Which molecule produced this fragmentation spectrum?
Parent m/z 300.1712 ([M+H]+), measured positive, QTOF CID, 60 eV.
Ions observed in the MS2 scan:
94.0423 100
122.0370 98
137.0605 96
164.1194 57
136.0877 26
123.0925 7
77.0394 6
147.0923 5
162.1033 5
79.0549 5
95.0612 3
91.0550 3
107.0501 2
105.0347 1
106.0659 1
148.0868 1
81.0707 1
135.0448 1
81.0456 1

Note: [M+H]+ assumed; M = 300.1712 - 1.0073 = 299.1639 Da.
Mass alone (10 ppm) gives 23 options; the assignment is C17H21N3O2, error +1.8 ppm, RDBE 9.
With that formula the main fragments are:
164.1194 C9H14N3+, loss of C8H8O2
147.0923 C9H11N2+, loss of C8H11NO2
137.0605 C8H9O2+, loss of C9H13N3
136.0877 C7H10N3+, loss of C10H12O2
77.0394 C6H5+, loss of C11H17N3O2; phenyl
Annotated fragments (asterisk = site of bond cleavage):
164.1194 *Nc1nc(C)nc2c1CCCC2
147.0923 *c1nc(C)nc2c1CCCC2
137.0605 *Cc1ccc(OC)c(O)c1
Structure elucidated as Oc1cc(CNc2nc(C)nc3c2CCCC3)ccc1OC; its formula is C17H21N3O2.
